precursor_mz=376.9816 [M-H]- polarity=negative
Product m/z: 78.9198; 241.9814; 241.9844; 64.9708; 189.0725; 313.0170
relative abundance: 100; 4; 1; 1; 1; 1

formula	C12H15BrN2O5S
rdbe	6
name	ethyl 3-bromo-4-[(1-carbamoylethyl)sulfamoyl]benzoate
smiles	C(C)OC(=O)c1ccc(S(=O)(=O)NC(C)C(N)=O)c(Br)c1
instrument	Bruker timsTOF Pro 2
collision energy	40 eV
ccs	176.7
